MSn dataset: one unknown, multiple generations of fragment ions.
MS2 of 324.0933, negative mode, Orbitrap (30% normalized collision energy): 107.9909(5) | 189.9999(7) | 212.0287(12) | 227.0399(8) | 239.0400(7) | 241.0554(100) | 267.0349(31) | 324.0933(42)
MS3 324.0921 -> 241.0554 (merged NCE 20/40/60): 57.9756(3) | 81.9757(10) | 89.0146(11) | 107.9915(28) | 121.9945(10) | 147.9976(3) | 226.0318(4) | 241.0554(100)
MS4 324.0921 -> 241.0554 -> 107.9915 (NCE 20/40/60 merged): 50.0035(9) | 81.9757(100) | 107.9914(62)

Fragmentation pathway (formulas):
C16H14N5OS- -(C4H5NO)-> C12H9N4S-
ADDUCT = [M-H]-
FORMULA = C16H15N5OS
SMILES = N(C(=O)CNc1nc(-c2ccccn2)nc2sccc12)C1CC1
